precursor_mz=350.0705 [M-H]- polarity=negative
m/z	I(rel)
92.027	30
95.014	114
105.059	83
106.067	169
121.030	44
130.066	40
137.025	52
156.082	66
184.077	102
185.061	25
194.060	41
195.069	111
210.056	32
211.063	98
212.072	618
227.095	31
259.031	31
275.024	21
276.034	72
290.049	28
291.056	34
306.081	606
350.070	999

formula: C16H17NO6S
neutral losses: CO2 (carbon dioxide) to 306.081
smiles: COc1ccc(OC)c(S(=O)(=O)Nc2ccc(C)cc2C(=O)O)c1
instrument: Bruker timsTOF Pro 2
collision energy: stepped 20/40/60 eV
ccs: 176.3
